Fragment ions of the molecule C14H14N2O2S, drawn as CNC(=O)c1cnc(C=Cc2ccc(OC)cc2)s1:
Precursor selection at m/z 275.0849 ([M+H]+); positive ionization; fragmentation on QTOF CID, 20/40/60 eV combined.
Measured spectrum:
173.030 (112, C10H7NS+), 174.038 (745, C10H8NS+), 176.036 (58), 186.038 (184, C11H8NS+), 202.033 (144, C11H8NOS+), 203.040 (196, C11H9NOS+), 216.048 (56, C12H10NOS+), 218.064 (174, C12H12NOS+), 231.059 (74, C12H11N2OS+), 244.043 (68, C13H10NO2S+), 260.061 (40, C13H12N2O2S+), 275.085 (999, C14H15N2O2S+)
